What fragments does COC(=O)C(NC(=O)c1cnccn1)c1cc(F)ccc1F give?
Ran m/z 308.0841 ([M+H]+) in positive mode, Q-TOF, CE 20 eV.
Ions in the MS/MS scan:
308.084:40.2 <C14H12F2N3O3+>,248.063:100.0 <C12H8F2N3O+>,185.041:4.7 <C9H7F2O2+>,157.047:14.3 <C8H7F2O+>,109.041:4.9,107.025:10.4,81.045:9.3 <C4H5N2+>,79.029:2.3 <C4H3N2+>
